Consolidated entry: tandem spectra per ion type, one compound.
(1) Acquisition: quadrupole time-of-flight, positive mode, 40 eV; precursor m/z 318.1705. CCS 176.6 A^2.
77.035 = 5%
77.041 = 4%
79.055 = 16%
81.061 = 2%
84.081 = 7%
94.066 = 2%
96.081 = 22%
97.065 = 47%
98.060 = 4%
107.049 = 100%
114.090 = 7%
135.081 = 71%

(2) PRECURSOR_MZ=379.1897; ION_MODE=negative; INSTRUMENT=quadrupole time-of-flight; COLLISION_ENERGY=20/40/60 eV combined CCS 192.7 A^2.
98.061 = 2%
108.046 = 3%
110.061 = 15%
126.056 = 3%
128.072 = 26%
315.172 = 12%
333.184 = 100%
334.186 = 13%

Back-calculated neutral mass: 334.1898 from 318.1705 as [M+H-NH3]+, 334.1915 from 379.1897 as [M+HCOO]-.
- Neutral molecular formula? C18H26N2O4
- Label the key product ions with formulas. from the [M+HCOO]- precursor, 333.184 C18H25N2O4-; 315.172 C18H23N2O3-; 128.072 C6H10NO2-; 110.061 C6H8NO-
- 2D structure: C(C)Oc1ccc(CCC(=O)NCC2(C(N)=O)CCOCC2)cc1
